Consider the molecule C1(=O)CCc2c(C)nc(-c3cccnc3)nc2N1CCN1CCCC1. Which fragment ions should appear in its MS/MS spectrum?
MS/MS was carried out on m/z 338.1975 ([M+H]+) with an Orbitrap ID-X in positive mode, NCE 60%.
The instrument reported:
267.1245:100 239.1294:88 225.1138:62 224.1060:9 223.0984:3 212.1186:3 198.1028:7 184.0872:25 143.0604:5 135.0917:2 105.0447:3 94.0651:7 80.0494:3
